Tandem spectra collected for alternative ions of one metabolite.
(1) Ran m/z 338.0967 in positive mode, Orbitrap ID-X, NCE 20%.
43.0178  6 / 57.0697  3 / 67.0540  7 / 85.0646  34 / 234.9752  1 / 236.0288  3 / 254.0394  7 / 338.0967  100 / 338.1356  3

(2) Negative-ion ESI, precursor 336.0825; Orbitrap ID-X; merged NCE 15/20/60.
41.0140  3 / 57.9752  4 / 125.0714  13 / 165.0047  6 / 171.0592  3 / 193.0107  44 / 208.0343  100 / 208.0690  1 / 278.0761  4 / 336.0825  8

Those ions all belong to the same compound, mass 337.0894 from 338.0967 as [M+H]+, 337.0898 from 336.0825 as [M-H]-.
Question: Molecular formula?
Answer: C15H16FN3O3S
Question: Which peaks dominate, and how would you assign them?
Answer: from the [M+H]+ precursor, 254.0394 C10H9FN3O2S+, 236.0288 C10H7FN3OS+, 85.0646 C5H9O+, 67.0540 C5H7+, 43.0178 C2H3O+
Question: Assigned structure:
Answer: C1CCOC1Cn1c(SCC(=O)O)nnc1-c1ccc(F)cc1
